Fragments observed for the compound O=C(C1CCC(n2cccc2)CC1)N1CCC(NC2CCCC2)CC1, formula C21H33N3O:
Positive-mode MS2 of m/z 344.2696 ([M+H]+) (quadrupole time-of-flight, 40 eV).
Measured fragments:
# over 30%
84.081 [C5H10N+], 148.113 [C10H14N+], 176.107 [C11H14NO+]
# 5 to 30%
68.050 [C4H6N+], 80.050 [C5H6N+], 81.071 [C6H9+], 120.081 [C8H10N+], 169.171 [C10H21N2+]
# up to 5%
79.055 [C6H7+], 86.097 [C5H12N+], 101.108 [C5H13N2+], 106.066 [C7H8N+], 158.097 [C11H12N+], 192.138 [C12H18NO+], 209.166 [C12H21N2O+], 277.228 [C17H29N2O+]
CCS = 188.5
